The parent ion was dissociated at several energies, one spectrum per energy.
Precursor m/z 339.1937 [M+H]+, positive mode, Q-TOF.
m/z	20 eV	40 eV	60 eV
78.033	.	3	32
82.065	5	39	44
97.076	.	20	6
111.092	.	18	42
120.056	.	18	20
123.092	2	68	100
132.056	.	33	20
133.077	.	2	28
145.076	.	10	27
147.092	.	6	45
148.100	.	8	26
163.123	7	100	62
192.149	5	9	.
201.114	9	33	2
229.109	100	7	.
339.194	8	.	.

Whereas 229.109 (C12H13N4O+) is the most intense fragment under gentle conditions, 123.092 (C7H11N2+) prevails under harsh ones.
Q: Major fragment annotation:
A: 229.109 C12H13N4O+, 201.114 C11H13N4+, 163.123 C10H15N2+, 148.100 C9H12N2+, 147.092 C9H11N2+, 145.076 C9H9N2+, 133.077 C8H9N2+, 132.056 C7H6N3+
Q: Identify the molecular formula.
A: C18H22N6O
Q: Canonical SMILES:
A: Cc1nn(C)c(C)c1C1CCCN1Cc1nc(-c2cccnc2)no1
